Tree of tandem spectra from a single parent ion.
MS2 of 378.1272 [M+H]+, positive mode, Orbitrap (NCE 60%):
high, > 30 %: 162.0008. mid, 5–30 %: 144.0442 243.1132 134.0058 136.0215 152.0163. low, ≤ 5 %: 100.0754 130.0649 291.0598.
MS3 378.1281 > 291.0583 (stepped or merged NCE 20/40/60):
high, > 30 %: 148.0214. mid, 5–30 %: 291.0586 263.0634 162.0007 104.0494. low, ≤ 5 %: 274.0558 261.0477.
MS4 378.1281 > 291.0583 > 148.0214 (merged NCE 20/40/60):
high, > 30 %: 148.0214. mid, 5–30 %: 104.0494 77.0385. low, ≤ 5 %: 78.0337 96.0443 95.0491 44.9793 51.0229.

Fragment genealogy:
C21H20N3O2S+ -(C4H9NO)-> C17H11N2OS+
Q: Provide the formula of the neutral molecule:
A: C21H19N3O2S
Q: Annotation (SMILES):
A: CC(C)NC(=O)Cn1cc(C(=O)c2cc3cccnc3s2)c2ccccc21
